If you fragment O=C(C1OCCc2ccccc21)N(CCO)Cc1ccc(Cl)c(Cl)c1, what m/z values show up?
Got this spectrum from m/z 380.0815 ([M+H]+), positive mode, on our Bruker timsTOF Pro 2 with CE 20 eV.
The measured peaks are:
[133.066, 100.0]
[291.034, 31.8]
[362.071, 26.6]
[158.977, 21.2]
[380.082, 19.3]
[220.098, 6.0]
[230.015, 3.8]
[218.014, 3.2]
[202.020, 2.7]
